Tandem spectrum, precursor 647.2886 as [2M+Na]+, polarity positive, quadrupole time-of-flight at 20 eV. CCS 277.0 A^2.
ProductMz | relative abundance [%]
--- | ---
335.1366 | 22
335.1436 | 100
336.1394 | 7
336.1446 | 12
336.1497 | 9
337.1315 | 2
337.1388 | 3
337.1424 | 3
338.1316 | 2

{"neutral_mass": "312.1508", "formula": "C15H24N2O3S"}
